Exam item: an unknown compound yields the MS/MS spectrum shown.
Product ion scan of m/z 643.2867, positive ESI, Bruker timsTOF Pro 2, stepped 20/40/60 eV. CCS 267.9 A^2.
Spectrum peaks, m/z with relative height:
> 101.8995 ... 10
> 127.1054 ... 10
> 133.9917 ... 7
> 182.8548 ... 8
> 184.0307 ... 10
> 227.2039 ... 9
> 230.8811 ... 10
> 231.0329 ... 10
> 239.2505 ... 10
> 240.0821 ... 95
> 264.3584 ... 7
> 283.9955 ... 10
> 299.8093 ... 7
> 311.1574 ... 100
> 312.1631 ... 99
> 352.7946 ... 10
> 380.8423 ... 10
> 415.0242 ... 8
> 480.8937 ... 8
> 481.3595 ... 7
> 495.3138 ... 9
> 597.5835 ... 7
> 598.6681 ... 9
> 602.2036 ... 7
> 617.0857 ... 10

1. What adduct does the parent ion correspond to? [2M+Na]+
2. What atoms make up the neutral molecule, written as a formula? C16H20F2N2O2
3. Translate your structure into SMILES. CN(CC(=O)N1CCCC1)C(=O)CCc1cccc(F)c1F
4. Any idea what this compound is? 3-(2,3-difluorophenyl)-N-methyl-N-[2-oxo-2-(pyrrolidin-1-yl)ethyl]propanamide
